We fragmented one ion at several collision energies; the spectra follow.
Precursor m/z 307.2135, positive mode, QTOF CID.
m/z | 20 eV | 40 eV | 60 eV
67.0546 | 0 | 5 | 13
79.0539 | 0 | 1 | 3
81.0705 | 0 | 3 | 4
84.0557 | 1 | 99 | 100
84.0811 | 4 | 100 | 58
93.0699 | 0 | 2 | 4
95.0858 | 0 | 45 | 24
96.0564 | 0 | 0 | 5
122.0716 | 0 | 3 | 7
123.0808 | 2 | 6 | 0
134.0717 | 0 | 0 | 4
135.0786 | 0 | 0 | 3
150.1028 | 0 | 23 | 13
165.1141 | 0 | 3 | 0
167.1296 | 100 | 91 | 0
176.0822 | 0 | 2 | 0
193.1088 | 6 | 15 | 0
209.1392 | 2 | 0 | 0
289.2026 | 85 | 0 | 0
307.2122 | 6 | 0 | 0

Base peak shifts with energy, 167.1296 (C8H15N4+) first, then 84.0557 (C3H6N3+) at the top of the ramp.
adduct	[M+H]+
fragments	289.2026 C16H25N4O+; 193.1088 C9H13N4O+; 167.1296 C8H15N4+; 150.1028 C8H12N3+; 95.0858 C7H11+; 84.0811 C5H10N+; 84.0557 C3H6N3+; 67.0546 C5H7+
formula	C16H26N4O2
smiles	Cc1nc(C2CCCCN2C(=O)CC2(O)CCCCC2)n[nH]1
